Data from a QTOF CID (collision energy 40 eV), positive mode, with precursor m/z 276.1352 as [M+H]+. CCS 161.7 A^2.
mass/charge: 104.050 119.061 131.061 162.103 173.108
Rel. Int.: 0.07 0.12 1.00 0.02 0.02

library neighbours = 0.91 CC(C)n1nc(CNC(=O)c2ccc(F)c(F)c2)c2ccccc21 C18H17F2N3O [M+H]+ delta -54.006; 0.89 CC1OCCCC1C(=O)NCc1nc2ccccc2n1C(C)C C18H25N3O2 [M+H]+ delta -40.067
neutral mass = 275.1270
formula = C14H17N3O3
fragments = 131.061 C8H7N2+, 119.061 C7H7N2+
smiles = CN(Cc1nc2ccccc2[nH]1)C(=O)C(C)(C)C(=O)O
